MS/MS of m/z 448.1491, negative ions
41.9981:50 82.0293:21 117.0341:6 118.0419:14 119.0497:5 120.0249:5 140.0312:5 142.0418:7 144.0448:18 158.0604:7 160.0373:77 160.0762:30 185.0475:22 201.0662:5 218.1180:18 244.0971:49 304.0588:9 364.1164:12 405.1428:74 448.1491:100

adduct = [M-H]-
neutral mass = 449.1562
candidate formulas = C22H22F3N3O4 (+0.3 ppm), C17H34ClFNO5PS (-0.9 ppm), C24H26ClF2NO3 (-1.2 ppm), C26H28NO2PS (-3.3 ppm); 113 CHNOPSFCl formulas within 5 ppm
formula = C22H22F3N3O4
fragments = 405.1428 C21H20F3N2O3-; 160.0373 C7H5F3N-; 41.9981 CNO-
rdbe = 12
smiles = COCCOc1ccc(C2NC(=O)NC(C)=C2C(=O)Nc2ccccc2C(F)(F)F)cc1
instrument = Orbitrap ID-X
collision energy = merged NCE 20/30/60
